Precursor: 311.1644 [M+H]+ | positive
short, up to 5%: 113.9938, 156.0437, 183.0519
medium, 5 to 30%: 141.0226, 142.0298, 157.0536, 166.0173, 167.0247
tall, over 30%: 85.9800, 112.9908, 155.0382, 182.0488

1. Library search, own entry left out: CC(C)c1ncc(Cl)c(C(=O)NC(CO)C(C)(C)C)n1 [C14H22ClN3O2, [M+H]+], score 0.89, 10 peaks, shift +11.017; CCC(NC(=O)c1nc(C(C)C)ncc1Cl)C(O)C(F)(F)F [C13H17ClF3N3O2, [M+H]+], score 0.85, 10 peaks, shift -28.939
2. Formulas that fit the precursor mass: C18H24F2S (+1.4 ppm), C15H25F3OS (-2.2 ppm), C15H23ClN4O (+3.5 ppm), C10H23FN6O2S (-5.2 ppm), C18H21F3O (+8.6 ppm); 32 CHNOPSFCl formulas within 10 ppm
3. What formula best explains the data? C15H23ClN4O
4. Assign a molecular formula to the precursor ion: C15H24ClN4O+
5. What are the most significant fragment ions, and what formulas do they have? 182.0488 C8H9ClN3+, 155.0382 C7H8ClN2+, 112.9908 C4H2ClN2+
6. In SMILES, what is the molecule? CC(C)c1ncc(Cl)c(C(=O)N2CCN(C(C)C)CC2)n1
7. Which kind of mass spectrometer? Bruker timsTOF Pro 2
8. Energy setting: 60 eV
